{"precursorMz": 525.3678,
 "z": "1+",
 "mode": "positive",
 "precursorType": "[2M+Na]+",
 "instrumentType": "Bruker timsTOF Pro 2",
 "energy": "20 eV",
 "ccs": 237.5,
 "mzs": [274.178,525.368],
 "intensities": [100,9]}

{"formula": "C15H25NO2", "precursor_ion": "C30H50N2NaO4+"}
